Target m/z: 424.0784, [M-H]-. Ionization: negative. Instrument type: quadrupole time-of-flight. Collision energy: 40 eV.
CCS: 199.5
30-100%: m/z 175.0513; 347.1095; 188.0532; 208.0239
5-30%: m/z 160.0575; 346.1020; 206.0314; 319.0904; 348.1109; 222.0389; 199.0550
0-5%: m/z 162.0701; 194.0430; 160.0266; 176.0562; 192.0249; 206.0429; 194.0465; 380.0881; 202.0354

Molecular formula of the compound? C21H16FN3O4S. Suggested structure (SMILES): Cc1sc(=O)n(CC(=O)Nc2ccc3c(c2)C(=O)N(C)C3=O)c1-c1ccc(F)cc1.
